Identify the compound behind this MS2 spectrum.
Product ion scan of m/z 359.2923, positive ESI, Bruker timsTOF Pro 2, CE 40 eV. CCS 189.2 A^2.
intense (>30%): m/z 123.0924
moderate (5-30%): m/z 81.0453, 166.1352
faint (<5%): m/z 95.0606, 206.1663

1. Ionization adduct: [M+H]+
2. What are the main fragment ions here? 166.1352 C9H16N3+, 123.0924 C7H11N2+, 81.0453 C4H5N2+
3. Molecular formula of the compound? C20H34N6
4. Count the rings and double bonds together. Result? 7
5. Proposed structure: CCN1CCCC(CN(C)Cc2nccn2C(C)C)C1c1cnn(C)c1
